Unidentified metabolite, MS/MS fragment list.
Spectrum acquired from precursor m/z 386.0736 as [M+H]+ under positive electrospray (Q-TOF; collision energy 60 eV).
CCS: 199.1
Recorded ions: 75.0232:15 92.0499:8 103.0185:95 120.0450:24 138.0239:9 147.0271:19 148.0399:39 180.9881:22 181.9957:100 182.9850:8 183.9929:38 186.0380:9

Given [M+H]+, one obtains M = 386.0736 - 1.0073 = 385.0663 Da.
Taking C19H16ClN3O2S from the 176 candidates at 10 ppm (+3.0 ppm error, RDBE 13).
The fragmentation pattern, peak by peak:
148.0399 C8H6NO2+, loss of C11H11ClN2S
138.0239 C6H6N2S+, loss of C13H11ClNO2
120.0450 C7H6NO+, loss of C12H11ClN2OS
103.0185 C7H3O+, loss of C12H14ClN3OS
75.0232 C6H3+, loss of C13H14ClN3O2S
Parts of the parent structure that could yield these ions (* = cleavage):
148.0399 *C(=O)c1ccc(C(N)=O)cc1
120.0450 *c1ccc(C(N)=O)cc1
Confirmed: O=C(N)c1ccc(C(=O)NCc2nc(-c3ccc(Cl)cc3)c(C)s2)cc1 (C19H16ClN3O2S).
